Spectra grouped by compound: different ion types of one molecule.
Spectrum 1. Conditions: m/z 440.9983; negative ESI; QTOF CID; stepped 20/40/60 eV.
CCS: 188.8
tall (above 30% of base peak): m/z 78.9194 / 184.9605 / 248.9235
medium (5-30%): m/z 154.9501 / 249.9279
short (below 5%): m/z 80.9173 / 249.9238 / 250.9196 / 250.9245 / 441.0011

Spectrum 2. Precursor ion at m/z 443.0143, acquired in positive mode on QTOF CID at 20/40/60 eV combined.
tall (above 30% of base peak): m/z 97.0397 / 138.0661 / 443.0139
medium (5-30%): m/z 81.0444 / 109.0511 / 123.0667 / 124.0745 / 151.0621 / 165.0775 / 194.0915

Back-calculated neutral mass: 442.0056 from 440.9983 as [M-H]-; 442.0070 from 443.0143 as [M+H]+.
FORMULA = C14H15BrN6O4S
FRAGMENTS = from the [M+H]+ precursor, 109.0511 C4H5N4+; 97.0397 C4H5N2O+; 81.0444 C4H5N2+
SMILES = COc1ccc(Br)cc1S(=O)(=O)Nc1nnn(Cc2noc(C)n2)c1C
